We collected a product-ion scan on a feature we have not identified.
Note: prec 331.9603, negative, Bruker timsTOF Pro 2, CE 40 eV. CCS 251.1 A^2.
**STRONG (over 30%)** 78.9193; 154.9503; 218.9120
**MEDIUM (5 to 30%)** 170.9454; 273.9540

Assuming [M-H]-, what neutral mass results? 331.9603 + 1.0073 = 332.9676 Da.
Elemental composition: C11H12BrNO4S, +1.6 ppm, RDBE 6.
Fragment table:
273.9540 C9H9BrNO2S-, loss of C2H2O2
218.9120 C6H4BrO2S-, loss of C5H7NO2
154.9503 C6H4Br-, loss of C5H7NO4S
78.9193 Br-, loss of C11H11NO4S; bromide
The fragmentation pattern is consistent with C=CCN(CC(=O)O)S(=O)(=O)c1ccc(Br)cc1, formula C11H12BrNO4S.
